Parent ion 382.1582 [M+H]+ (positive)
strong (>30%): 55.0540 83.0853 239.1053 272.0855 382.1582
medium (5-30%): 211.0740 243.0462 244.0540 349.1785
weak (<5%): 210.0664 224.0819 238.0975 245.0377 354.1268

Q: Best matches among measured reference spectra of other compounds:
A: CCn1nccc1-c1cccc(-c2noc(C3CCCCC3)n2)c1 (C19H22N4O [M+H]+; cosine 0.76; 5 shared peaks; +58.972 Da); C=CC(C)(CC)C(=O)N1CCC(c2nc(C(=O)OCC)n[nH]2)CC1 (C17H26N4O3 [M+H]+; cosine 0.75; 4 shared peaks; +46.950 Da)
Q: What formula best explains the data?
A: C21H23N3O2S
Q: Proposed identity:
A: N-(6-ETHYL-5-OXO-5,6-DIHYDROPYRIDO[2,3-B][1,5]BENZOTHIAZEPIN-9-YL)CYCLOHEXANECARBOXAMIDE
Q: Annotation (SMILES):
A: CCN1C(=O)c2cccnc2Sc2cc(NC(=O)C3CCCCC3)ccc21
Q: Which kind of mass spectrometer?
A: Orbitrap ID-X
Q: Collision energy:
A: stepped or merged NCE 20/30/60
